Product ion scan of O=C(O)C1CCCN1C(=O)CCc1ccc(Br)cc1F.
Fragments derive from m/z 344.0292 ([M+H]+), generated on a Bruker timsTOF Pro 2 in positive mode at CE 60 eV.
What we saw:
dominant | 122.0533 [C8H7F+], 186.9558 [C7H5BrF+]
intermediate | 70.0664 [C4H8N+], 96.0379 [C6H5F+], 102.0475, 107.0307 [C7H4F+], 108.0371 [C7H5F+], 116.0713 [C5H10NO2+], 121.0458 [C8H6F+], 200.9711 [C8H7BrF+]
minor | 101.0391 [C8H5+], 180.9664
